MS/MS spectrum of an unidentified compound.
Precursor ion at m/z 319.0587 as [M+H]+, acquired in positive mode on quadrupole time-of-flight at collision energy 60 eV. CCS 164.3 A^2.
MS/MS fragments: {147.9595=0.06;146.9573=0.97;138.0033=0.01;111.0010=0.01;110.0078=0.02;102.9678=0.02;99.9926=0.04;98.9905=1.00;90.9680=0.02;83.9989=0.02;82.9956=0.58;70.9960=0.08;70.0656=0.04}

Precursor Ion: C12H16FN2O3S2+
Diagnostic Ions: 70.0656 = pyrrolinium (proline/pyrrolidine immonium)
Formula: C12H15FN2O3S2
Rdbe: 6
Smiles: O=C(C1CCCN1S(=O)(=O)c1cccs1)N1CC(F)C1
